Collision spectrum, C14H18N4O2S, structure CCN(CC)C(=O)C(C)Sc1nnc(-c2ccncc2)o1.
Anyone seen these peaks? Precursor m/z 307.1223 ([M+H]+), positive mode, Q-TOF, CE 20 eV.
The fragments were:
**strong** 180.023 [C7H6N3OS+] 307.123 [C14H19N4O2S+]
**medium** 72.081 [C4H10N+] 100.112 [C6H14N+] 122.048 123.055 128.108 [C7H14NO+] 174.067
**weak** 105.045 112.113 [C7H14N+] 123.014 140.018 150.038 160.080 [C7H14NOS+] 182.019
CCS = 179.9
